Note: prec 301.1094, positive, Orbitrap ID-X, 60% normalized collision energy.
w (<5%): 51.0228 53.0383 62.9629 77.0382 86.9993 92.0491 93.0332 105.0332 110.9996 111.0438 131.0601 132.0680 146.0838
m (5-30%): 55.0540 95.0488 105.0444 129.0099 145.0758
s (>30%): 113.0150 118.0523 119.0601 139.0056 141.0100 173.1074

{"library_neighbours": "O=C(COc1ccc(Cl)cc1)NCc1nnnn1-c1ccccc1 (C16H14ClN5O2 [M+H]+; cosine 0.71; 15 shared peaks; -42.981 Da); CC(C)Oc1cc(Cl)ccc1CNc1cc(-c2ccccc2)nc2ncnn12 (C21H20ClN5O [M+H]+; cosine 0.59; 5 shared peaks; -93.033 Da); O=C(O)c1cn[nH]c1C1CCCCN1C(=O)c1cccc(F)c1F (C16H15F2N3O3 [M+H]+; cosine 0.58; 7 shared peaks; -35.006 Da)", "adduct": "[M+H]+", "neutral_mass": "300.1029", "candidate_formulas": "C16H17N2O2P (-2.1 ppm), C17H17ClN2O (-2.7 ppm), C10H16F4N4S (-3.5 ppm), C10H13F5N4O (+3.9 ppm), C8H10F2N10O (+4.7 ppm); 23 CHNOPSFCl formulas within 5 ppm", "formula": "C17H17ClN2O", "precursor_ion": "C17H18ClN2O+", "fragments": "173.1074 C11H13N2+, 141.0100 C7H6ClO+, 129.0099 C6H6ClO+, 119.0601 C7H7N2+, 118.0523 C7H6N2+, 113.0150 C6H6Cl+, 95.0488 C6H7O+, 55.0540 C4H7+", "rdbe": "10", "smiles": "Clc1ccc(OCCCCn2cnc3ccccc32)cc1"}
